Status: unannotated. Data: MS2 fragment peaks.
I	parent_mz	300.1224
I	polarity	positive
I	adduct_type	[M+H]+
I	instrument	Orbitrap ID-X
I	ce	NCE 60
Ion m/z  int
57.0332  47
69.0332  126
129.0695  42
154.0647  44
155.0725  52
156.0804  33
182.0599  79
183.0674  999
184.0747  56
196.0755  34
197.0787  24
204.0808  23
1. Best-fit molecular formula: C17H17NO4
2. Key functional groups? alcohol; aniline nitrogen; benzene ring
3. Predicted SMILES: OC1COCC(N2c3ccccc3Oc3ccccc32)C1O
